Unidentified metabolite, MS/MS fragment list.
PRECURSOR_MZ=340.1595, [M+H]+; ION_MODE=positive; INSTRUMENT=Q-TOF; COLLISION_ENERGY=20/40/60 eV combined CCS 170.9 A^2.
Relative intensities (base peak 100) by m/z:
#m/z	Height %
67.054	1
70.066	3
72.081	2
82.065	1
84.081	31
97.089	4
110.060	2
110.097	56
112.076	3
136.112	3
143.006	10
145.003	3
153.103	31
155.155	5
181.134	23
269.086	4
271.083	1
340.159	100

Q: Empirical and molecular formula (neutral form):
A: C17H23ClFN3O
Q: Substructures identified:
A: tertiary amine; urea; benzene ring; piperidine; pyrrolidine; aryl fluoride; aryl chloride
Q: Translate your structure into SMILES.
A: O=C(NCc1ccc(Cl)cc1F)N1CCC(N2CCCC2)CC1
Q: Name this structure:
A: N-[(4-chloro-2-fluorophenyl)methyl]-4-(pyrrolidin-1-yl)piperidine-1-carboxamide
